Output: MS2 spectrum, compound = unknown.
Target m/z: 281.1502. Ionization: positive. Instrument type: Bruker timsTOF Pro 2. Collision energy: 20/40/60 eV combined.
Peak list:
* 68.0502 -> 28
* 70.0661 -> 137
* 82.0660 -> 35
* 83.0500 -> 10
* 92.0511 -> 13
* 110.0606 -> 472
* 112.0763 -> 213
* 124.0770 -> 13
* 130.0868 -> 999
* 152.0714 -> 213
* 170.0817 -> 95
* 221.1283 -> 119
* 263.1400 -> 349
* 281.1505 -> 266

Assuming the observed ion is [M+H]+, M is 281.1502 - 1.0073 = 280.1429 Da.
Formula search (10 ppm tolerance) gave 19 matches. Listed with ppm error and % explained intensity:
C14H20N2O4 +2.2 ppm, 88%
C9H21ClN6O2 +5.3 ppm, 67%
C8H21N6O3P +5.9 ppm, 85%
Chosen: C14H20N2O4. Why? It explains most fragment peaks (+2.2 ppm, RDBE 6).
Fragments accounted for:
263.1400 C14H19N2O3+, loss of water (H2O)
221.1283 C12H17N2O2+, loss of acetic acid (C2H4O2)
170.0817 C8H12NO3+, loss of C6H9NO
152.0714 C8H10NO2+, loss of C6H11NO2
130.0868 C6H12NO2+, loss of C8H9NO2
112.0763 C6H10NO+, loss of C8H11NO3
110.0606 C6H8NO+, loss of C8H13NO3
82.0660 C5H8N+, loss of C9H13NO4
70.0661 C4H8N+, loss of C10H13NO4
Taken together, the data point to Cc1noc(C)c1CCC(=O)N(CCC(=O)O)C1CC1 (C14H20N2O4).
